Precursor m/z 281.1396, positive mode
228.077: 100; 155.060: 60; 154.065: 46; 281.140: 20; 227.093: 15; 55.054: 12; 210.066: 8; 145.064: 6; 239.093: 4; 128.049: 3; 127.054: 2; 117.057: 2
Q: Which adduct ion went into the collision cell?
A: [M+H]+
Q: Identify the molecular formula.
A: C16H16N4O
Q: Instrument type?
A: Orbitrap ID-X
Q: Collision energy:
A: merged NCE 20/30/60
